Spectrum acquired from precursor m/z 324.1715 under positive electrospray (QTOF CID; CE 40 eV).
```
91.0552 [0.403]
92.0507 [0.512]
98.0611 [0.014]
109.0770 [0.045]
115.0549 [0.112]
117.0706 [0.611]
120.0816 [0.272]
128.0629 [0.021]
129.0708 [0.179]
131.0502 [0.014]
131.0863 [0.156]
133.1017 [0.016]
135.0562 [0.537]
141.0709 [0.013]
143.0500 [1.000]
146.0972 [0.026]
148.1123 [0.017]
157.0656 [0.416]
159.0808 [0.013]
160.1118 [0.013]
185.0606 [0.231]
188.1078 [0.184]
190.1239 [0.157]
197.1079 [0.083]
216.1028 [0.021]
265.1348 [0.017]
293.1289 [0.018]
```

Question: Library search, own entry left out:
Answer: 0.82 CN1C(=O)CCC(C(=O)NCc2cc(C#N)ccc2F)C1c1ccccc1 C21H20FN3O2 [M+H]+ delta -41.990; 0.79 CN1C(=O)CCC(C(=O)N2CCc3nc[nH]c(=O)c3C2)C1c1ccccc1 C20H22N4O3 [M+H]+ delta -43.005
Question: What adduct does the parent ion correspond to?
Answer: [M+H]+
Question: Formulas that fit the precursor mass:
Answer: C12H21N9S (+0.5 ppm), C11H23ClFN7O (+1.7 ppm), C19H21N3O2 (+2.6 ppm), C11H25N5O4S (+4.6 ppm), C9H25N9S2 (-9.9 ppm); 29 CHNOPSFCl formulas within 10 ppm
Question: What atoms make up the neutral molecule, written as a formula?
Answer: C19H21N3O2
Question: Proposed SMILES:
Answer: C1CC(=O)N(C)C(c2ccccc2)C1C(=O)NCc1cccnc1
